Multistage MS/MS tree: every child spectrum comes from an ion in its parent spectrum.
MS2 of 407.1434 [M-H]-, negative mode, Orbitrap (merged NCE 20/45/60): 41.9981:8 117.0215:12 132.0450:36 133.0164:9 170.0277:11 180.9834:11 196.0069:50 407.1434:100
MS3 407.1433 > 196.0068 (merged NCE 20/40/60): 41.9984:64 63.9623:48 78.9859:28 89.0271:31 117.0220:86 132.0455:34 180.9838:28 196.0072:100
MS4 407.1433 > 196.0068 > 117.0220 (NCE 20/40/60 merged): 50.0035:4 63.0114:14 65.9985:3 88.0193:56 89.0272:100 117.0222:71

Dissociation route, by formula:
C23H23N2O3S- -(C15H17N)-> C8H6NO3S- -(CH3O2S)-> C7H3NO-
Suggest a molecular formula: C23H24N2O3S. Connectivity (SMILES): S(C)(=O)(=O)c1cccc(NC(=O)N2CCC(c3cccc4ccccc34)CC2)c1.
